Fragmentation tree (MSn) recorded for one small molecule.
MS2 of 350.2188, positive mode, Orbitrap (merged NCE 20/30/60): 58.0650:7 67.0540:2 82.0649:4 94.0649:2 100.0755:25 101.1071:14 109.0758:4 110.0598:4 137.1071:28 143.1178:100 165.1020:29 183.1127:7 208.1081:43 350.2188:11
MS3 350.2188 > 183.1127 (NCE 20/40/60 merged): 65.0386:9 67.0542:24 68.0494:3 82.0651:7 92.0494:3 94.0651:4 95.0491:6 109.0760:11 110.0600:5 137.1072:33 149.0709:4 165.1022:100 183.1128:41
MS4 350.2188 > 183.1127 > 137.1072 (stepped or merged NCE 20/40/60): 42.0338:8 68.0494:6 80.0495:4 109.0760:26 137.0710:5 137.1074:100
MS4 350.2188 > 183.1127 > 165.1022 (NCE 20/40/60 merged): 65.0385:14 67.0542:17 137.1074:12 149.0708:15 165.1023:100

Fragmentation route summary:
C17H28N5O3+ -(C8H13N3O)-> C9H15N2O2+ -(CH2O2)-> C8H13N2+
C17H28N5O3+ -(C8H13N3O)-> C9H15N2O2+ -(H2O)-> C9H13N2O+
{"adduct": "[M+H]+", "formula": "C17H27N5O3", "smiles": "CCc1n[nH]c(=O)c(CNC(=O)N2CCCN(C(C)=O)CC2)c1CC"}
